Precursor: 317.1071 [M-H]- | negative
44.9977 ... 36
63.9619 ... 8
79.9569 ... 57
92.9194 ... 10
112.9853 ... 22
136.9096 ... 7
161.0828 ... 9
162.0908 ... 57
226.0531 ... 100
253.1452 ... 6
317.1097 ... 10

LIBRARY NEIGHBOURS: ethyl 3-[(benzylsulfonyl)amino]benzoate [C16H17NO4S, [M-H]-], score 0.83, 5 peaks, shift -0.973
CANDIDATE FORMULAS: C15H18N4O2S (-2.1 ppm), C15H24ClO3P (-2.5 ppm), C10H21F2N2O5P (-3.9 ppm); 27 CHNOPSFCl formulas within 5 ppm
FORMULA: C15H18N4O2S
SMILES: O=S(=O)(Cc1ccccc1)Nc1cnc(N2CCCC2)nc1
INSTRUMENT: Orbitrap ID-X
COLLISION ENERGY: 45% (normalized)
